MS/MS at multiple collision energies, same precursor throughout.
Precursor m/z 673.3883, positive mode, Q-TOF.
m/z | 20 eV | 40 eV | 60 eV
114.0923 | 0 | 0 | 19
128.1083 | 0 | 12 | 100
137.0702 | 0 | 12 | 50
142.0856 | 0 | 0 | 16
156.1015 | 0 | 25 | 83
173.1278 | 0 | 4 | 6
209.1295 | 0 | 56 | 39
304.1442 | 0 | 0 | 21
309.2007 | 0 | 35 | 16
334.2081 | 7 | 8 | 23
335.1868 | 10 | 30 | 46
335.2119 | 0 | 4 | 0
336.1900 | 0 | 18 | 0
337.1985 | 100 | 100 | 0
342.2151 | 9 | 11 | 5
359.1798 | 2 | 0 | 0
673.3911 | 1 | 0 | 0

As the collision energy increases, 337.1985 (C15H25N6O3+) gives way to 128.1083 (C7H14NO+) as the dominant ion.
Question: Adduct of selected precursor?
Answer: [2M+H]+
Question: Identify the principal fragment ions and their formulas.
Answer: 337.1985 C15H25N6O3+, 156.1015 C8H14NO2+, 142.0856 C7H12NO2+, 128.1083 C7H14NO+, 114.0923 C6H12NO+
Question: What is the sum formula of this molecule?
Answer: C15H24N6O3
Question: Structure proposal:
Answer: CC1(C)CN(C(=O)Cn2cc(CN3CCNC(=O)C3)nn2)CCO1
